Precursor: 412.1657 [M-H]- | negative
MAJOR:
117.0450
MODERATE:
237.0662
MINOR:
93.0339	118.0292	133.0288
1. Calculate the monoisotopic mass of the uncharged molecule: 413.1739
2. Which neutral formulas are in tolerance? C12H25ClF5N7O (+0.1 ppm), C20H32ClN3S2 (+0.9 ppm), C18H34ClFNO2PS (+2.3 ppm), C25H23N3O3 (-2.3 ppm), C20H26F3N3OS (-4.6 ppm); 58 CHNOPSFCl formulas within 5 ppm
3. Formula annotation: C25H23N3O3
4. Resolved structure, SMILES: CCc1cccc(C)c1NC(=O)COc1ccccc1C(=O)Nc1ccc(C#N)cc1
5. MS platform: Orbitrap ID-X
6. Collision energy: NCE 60
